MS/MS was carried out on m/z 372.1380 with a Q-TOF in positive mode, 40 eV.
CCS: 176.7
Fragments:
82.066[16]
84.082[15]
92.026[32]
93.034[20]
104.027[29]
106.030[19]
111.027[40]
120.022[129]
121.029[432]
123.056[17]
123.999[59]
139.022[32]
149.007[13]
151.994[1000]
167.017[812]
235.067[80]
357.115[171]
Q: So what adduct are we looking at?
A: [M+H]+
Q: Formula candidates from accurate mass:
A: C12H21N9OS2 (-0.9 ppm), C19H21N3O3S (+1.0 ppm), C24H18FNO2 (-3.9 ppm), C13H26ClN3O5S (+6.9 ppm), C8H18F5N7O4 (-8.9 ppm); 92 CHNOPSFCl formulas within 10 ppm
Q: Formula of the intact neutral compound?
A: C19H21N3O3S
Q: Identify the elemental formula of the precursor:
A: C19H22N3O3S+
Q: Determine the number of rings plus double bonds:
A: 11
Q: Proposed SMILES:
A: CS(=O)c1ccc(C(=O)N2CCC(NC(=O)c3ccncc3)CC2)cc1
